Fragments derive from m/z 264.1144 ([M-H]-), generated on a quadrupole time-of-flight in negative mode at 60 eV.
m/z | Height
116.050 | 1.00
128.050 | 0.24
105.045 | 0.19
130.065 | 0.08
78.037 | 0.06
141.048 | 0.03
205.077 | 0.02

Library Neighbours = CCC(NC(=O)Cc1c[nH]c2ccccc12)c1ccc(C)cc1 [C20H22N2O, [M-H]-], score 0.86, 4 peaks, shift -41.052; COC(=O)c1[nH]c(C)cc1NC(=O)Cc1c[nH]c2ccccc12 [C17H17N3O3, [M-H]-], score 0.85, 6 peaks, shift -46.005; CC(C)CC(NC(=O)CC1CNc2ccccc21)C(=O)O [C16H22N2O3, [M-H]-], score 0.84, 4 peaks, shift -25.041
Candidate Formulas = C16H15N3O (+0.6 ppm), C8H16F5N3O (+1.2 ppm), C9H12FN9 (+6.4 ppm), C10H17F2N3O3 (-8.0 ppm); 13 CHNOPSFCl formulas within 10 ppm
Formula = C16H15N3O
Fragments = 128.050 C9H6N-; 116.050 C8H6N-; 105.045 C6H5N2-
Groups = amide, benzene ring, pyridine, indole
Smiles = c1cccc(CNC(=O)Cc2c[nH]c3ccccc23)n1
Name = 2-(1H-indol-3-yl)-N-[(pyridin-2-yl)methyl]acetamide
